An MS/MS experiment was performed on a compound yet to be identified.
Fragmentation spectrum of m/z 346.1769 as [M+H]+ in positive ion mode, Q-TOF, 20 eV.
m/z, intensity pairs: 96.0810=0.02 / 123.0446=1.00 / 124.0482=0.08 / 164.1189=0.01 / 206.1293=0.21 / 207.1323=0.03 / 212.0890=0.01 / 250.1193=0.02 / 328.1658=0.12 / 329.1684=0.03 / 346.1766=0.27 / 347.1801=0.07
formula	C18H23N3O4
smiles	Cc1coc(C)c1C(=O)N1CCCC(O)(Cc2nc(C3CC3)no2)C1
